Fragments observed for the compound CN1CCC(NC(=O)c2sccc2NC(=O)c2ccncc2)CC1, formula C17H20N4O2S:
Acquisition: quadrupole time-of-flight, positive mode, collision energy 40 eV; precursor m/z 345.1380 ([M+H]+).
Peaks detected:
(231.0227 100)
(106.0296 22)
(98.0973 17)
(78.0353 3)
(126.9855 2)
(203.0276 2)
(141.1029 2)
